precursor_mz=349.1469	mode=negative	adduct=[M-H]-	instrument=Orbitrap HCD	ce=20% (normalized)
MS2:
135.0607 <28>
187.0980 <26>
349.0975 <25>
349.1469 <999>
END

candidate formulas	C20H19FN4O (-0.3 ppm), C14H26F4O3S (+0.9 ppm), C11H25ClF2N4O4 (+2.7 ppm), C15H19F5N4 (+3.4 ppm); 33 CHNOPSFCl formulas within 5 ppm
formula	C20H19FN4O
smiles	Cc1cc(C)n(-c2ccc(NC(=O)C3CC3c3ccc(F)cc3)cn2)n1
